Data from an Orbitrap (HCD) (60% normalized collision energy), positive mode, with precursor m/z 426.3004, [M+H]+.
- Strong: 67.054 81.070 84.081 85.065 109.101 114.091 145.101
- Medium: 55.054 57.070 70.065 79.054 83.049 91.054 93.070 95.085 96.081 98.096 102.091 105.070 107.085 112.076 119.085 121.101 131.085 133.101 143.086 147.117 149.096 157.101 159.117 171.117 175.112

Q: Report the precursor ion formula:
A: C27H40NO3+
Q: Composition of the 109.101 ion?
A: C8H13+
Q: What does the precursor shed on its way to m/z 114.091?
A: C21H28O2
Q: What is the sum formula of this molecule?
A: C27H39NO3
Q: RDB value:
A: 9
Q: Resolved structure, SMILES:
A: CC1=C2C(=O)C3C(CC=C4CC(O)CCC43C)C2CCC12OC1CC(C)CNC1C2C
Q: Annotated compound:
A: Jervine
